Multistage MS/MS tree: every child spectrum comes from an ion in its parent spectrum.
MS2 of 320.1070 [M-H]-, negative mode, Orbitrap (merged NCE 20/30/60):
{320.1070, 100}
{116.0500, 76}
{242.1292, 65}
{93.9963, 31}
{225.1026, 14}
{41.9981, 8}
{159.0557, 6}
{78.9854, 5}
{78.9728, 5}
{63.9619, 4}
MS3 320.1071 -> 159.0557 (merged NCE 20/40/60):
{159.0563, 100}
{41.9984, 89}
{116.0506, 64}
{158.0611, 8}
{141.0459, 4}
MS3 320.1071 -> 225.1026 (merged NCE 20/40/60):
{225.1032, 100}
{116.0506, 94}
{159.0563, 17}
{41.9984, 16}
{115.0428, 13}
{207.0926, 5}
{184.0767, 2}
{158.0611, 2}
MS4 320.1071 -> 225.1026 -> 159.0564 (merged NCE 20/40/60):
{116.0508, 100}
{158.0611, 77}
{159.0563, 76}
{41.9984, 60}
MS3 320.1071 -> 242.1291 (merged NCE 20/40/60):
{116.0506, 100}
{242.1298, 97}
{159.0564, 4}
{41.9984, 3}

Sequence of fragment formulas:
C15H18N3O3S- -(C6H11NO2S)-> C9H7N2O-
C15H18N3O3S- -(CH5NO2S)-> C14H13N2O- -(C5H6)-> C9H7N2O-
C15H18N3O3S- -(CH2O2S)-> C14H16N3O-
Formula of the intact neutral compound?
C15H19N3O3S
Structure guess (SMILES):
CS(=O)(=O)N1CCCC(NC(=O)c2cc3ccccc3[nH]2)C1
